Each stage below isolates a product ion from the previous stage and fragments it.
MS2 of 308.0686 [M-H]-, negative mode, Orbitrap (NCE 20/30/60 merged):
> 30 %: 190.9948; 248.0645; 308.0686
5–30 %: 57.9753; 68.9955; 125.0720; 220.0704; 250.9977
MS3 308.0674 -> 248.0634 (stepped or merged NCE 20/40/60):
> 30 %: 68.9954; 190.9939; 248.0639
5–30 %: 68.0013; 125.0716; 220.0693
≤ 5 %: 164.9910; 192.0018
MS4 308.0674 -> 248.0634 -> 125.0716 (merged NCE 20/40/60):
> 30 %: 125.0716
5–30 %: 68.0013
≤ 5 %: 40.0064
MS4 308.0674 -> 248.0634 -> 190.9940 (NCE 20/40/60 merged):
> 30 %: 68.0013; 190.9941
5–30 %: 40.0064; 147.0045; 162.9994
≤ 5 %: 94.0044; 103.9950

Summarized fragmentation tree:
C11H13F3N3O2S- -(C2H4S)-> C9H9F3N3O2- -(C4H9)-> C5F3N3O2-
{"formula": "C11H14F3N3O2S", "smiles": "C12=NC(NC(=O)C(C)(C)C)(C(F)(F)F)C(=O)N1CCS2"}
